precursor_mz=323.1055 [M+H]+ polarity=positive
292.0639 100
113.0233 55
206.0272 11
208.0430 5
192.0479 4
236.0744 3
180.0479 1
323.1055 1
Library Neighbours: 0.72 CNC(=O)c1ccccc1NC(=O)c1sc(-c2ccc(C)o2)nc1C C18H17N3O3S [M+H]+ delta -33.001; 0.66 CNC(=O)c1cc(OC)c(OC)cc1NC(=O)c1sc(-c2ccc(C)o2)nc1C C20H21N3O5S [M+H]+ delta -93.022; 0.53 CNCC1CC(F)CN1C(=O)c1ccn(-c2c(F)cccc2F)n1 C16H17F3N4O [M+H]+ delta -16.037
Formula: C15H18N2O4S
Precursor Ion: C15H19N2O4S+
Fragments: 292.0639 C14H14NO4S+, 208.0430 C10H10NO2S+, 206.0272 C10H8NO2S+, 192.0479 C10H10NOS+, 113.0233 C5H5O3+
Groups: amide; thiophene
Smiles: CNC(=O)c1c(NC(=O)C2=COCCO2)sc2c1CCCC2
Instrument: Orbitrap ID-X
Collision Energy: NCE 15/20/60 merged
